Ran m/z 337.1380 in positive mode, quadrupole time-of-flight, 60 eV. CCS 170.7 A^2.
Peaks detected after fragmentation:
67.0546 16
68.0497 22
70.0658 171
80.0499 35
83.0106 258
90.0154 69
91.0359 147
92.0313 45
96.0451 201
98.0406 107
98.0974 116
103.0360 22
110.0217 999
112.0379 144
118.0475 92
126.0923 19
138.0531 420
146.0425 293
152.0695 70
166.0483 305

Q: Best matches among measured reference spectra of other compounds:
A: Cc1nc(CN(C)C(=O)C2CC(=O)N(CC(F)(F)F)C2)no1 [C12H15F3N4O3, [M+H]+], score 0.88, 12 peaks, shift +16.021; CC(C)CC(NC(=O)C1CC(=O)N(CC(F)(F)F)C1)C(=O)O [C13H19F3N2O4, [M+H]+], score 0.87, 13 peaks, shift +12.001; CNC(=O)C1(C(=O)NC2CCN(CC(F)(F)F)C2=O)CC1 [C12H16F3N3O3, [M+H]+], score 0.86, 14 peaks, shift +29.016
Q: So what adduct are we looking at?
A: [M+H]+
Q: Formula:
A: C14H19F3N2O4
Q: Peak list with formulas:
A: 166.0483 C6H7F3NO+, 138.0531 C5H7F3N+, 110.0217 C3H3F3N+
Q: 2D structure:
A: CC(CN(C(=O)C1CC(=O)N(CC(F)(F)F)C1)C1CC1)C(=O)O
